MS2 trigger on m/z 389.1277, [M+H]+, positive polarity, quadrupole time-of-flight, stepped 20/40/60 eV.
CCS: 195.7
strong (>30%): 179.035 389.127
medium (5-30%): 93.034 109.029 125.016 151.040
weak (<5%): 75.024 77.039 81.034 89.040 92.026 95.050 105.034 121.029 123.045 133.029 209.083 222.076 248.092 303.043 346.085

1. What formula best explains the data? C20H21ClN2O4
2. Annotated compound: 2-(3-{4-[(3-chlorophenyl)methyl]piperazine-1-carbonyl}phenoxy)acetic acid
3. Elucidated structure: O=C(O)COc1cccc(C(=O)N2CCN(Cc3cccc(Cl)c3)CC2)c1
